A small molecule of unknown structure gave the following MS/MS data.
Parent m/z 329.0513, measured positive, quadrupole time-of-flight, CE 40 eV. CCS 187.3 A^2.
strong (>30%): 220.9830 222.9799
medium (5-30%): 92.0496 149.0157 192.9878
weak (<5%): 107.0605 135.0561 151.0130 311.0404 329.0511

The [M+H]+ assignment implies a neutral mass of 329.0513 - 1.0073 = 328.0440 Da.
104 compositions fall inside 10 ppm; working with C17H13ClN2OS (+1.0 ppm; RDBE 12).
Diagnostic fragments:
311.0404 C17H12ClN2S+, loss of water (H2O)
220.9830 C11H6ClOS+, loss of C6H8N2
192.9878 C10H6ClS+, loss of C7H8N2O
135.0561 C7H7N2O+, loss of C10H7ClS
92.0496 C6H6N+, loss of C11H8ClNOS
Final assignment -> 5-(4-chlorophenyl)-N-[(pyridin-3-yl)methyl]thiophene-2-carboxamide, C17H13ClN2OS, O=C(NCc1cccnc1)c1ccc(-c2ccc(Cl)cc2)s1
